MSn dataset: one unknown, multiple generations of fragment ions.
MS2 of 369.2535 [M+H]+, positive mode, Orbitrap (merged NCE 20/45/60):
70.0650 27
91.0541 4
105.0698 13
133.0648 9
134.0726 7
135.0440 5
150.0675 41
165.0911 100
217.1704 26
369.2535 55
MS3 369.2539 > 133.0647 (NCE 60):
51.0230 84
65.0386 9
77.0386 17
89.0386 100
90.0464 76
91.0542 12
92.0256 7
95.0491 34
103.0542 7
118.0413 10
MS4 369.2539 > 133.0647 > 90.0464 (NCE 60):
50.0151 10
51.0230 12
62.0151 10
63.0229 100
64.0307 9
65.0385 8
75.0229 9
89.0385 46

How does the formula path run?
C23H33N2O2+ -(C14H24N2O)-> C9H9O+ -(C2H3O)-> C7H6+
Deduce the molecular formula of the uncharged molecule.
C23H32N2O2
What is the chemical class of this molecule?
Benzenoids > Benzene and substituted derivatives > Phenylpropylamines
Resolved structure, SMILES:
COc1ccc(CCN2CCN(CCCc3ccccc3)CC2)cc1OC
Assigned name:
Cutamesine
